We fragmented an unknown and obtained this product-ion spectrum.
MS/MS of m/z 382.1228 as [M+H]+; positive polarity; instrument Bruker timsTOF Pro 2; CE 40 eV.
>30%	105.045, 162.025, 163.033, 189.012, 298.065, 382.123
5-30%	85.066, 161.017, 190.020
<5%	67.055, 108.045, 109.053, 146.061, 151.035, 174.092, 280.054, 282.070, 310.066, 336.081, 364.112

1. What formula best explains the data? C20H19N3O3S
2. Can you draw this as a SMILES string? O=C(Nc1ccc(OCC2CCCO2)cc1)c1cnc(-c2ccncc2)s1
3. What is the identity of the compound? N-{4-[(oxolan-2-yl)methoxy]phenyl}-2-(pyridin-4-yl)-1,3-thiazole-5-carboxamide
